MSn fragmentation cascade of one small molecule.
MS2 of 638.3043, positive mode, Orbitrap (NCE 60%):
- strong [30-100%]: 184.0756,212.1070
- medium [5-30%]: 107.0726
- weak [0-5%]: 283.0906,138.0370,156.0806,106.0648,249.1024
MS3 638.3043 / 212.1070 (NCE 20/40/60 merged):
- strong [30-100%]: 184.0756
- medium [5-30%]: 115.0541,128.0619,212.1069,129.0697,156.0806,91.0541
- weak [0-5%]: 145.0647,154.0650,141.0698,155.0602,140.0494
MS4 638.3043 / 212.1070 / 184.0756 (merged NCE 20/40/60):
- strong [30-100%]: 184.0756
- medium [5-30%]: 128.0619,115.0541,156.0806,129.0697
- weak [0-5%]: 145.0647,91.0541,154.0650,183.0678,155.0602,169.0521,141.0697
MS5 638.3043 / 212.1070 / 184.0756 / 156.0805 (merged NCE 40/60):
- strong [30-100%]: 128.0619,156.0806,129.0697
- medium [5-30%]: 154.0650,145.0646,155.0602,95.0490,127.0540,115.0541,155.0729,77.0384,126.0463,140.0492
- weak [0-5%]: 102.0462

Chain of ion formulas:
C38H44N3O4S+, minus C24H30N2O3S gives C14H14NO+, minus C2H4 gives C12H10NO+, minus CO gives C11H10N+
- Determine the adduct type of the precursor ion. [M+H]+
- Formula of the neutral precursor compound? C38H43N3O4S
- Which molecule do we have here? Fiboflapon
- Assigned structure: C(C)(C)(C)Sc1c(CC(C)(C)C(=O)O)n(Cc2ccc(-c3ccc(OCC)nc3)cc2)c2ccc(OCc3ccc(C)cn3)cc12
